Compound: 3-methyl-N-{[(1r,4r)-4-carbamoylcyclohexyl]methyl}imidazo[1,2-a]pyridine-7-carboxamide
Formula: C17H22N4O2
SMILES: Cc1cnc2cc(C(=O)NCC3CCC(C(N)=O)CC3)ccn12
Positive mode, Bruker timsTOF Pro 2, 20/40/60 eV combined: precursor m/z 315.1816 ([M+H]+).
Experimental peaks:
BIG PEAKS, >30%: 159.057 [C9H7N2O+], 315.183 [C17H23N4O2+]
MID-SIZE PEAKS, 5-30%: 131.061 [C8H7N2+], 132.069 [C8H8N2+], 133.076 [C8H9N2+], 176.083 [C9H10N3O+], 270.161 [C16H20N3O+]
SMALL PEAKS, <5%: 95.086 [C7H11+], 104.050, 298.156 [C17H20N3O2+]
